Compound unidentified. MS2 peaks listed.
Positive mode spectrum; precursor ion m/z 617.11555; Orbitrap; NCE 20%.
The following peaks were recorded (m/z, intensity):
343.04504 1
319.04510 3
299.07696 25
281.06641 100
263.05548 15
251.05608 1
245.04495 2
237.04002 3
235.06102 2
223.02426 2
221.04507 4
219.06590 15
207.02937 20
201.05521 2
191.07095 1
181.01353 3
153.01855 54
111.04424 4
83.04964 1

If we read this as [M+H]+, the neutral should be 617.11555 - 1.0073 = 616.1083 Da.
Considering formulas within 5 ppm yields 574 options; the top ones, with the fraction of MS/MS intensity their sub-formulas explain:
C26H29FO12S2 -0.3 ppm, 100%
C22H20N10O10S -0.3 ppm, 100%
C28H24O16 +3.0 ppm, 100%
Parsimony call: C28H24O16 (+3.0 ppm, RDBE 17) beats C26H29FO12S2, which covers the fragments equally but needs more heteroatom kinds.
Assign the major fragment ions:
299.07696 C13H15O8+, loss of C15H10O8
281.06641 C13H13O7+, loss of C15H12O9
263.05548 C13H11O6+, loss of C15H14O10
207.02937 C10H7O5+, loss of C18H18O11
153.01855 C7H5O4+, loss of C21H20O12; flavonoid A-ring RDA ion (1,3A+)
Which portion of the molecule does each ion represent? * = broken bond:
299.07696 *C1OC(C)C(O)C(O)C1OC(=O)c1cc(O)c(O)c(O)c1
153.01855 *C(=O)c1cc(O)c(O)c(O)c1
Taken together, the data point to Gallomyricitrin (C28H24O16; O=c1c(OC2OC(C)C(O)C(O)C2OC(=O)c2cc(O)c(O)c(O)c2)c(-c2cc(O)c(O)c(O)c2)oc2cc(O)cc(O)c12).
What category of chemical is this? Phenylpropanoids and polyketides > Flavonoids > Flavonoid glycosides
